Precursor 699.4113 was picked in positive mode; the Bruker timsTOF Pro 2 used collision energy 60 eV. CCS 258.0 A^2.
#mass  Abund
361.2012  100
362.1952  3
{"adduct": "[2M+Na]+", "formula": "C20H26N4O"}
